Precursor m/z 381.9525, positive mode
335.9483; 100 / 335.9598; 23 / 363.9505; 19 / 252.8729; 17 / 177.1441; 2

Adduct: [M+H]+
Formula: C12H13BrClNO4S
Fragments: 335.9483 C11H12BrClNO2S+; 252.8729 C6H3BrClO2S+
Smiles: O=C(O)C1CCCN(S(=O)(=O)c2cc(Cl)ccc2Br)C1
Instrument: Bruker timsTOF Pro 2
Collision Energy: 20 eV
Ccs: 165.4
